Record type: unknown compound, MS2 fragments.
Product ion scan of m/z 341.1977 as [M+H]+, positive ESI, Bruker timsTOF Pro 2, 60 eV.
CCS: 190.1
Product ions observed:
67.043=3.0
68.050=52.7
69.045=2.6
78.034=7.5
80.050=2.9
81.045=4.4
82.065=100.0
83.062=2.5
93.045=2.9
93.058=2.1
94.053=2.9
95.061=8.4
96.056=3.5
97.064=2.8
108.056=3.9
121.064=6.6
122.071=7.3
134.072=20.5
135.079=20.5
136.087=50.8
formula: C19H24N4O2
smiles: c1(C(=O)NC2CCCC2)ccccc1OCc1nnc(C2CC2)n1C
